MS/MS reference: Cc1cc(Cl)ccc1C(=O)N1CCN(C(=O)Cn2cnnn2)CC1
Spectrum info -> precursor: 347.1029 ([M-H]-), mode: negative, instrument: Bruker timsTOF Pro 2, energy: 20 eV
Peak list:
97.041:7 125.016:2 168.022:2 201.103:4 237.080:100 292.087:9 347.103:5
